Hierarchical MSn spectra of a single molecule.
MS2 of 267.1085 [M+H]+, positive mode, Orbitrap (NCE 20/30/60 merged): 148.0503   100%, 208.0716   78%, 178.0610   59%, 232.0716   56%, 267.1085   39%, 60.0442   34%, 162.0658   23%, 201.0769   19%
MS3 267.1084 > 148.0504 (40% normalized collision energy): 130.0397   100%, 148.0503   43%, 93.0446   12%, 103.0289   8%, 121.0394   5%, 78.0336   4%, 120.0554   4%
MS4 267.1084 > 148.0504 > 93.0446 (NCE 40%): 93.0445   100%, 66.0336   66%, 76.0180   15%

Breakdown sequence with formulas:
C11H15N4O4+ -(C4H9NO3)-> C7H6N3O+ -(C2HNO)-> C5H5N2+
- Deduce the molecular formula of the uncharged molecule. C11H14N4O4
- Based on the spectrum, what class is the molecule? Organoheterocyclic compounds > Pyrrolopyrimidines
- SMILES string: O=c1nc[nH]c2c(C3NC(CO)C(O)C3O)c[nH]c12
- Substance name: Forodesine
